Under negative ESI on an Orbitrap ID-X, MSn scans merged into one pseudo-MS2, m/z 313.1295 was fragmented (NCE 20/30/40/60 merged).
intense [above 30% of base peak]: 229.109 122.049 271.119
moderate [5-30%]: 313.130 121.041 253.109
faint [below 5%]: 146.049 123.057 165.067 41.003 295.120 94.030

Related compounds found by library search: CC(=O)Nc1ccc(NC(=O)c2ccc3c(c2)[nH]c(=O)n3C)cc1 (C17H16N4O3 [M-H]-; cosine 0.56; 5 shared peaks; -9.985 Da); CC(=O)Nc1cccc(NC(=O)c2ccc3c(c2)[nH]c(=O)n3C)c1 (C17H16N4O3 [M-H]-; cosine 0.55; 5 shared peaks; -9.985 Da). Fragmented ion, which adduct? [M-H]-. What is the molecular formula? C16H18N4O3. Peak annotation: 271.119 C14H15N4O2-, 253.109 C14H13N4O-, 229.109 C12H13N4O-, 165.067 C8H9N2O2-, 146.049 C8H6N2O-, 123.057 C6H7N2O-, 122.049 C6H6N2O-, 121.041 C6H5N2O-. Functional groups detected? amide, aniline nitrogen, benzene ring. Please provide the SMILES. CC(=O)Nc1ccc(Oc2ccc(NC(C)=O)c(N)c2)cc1N.
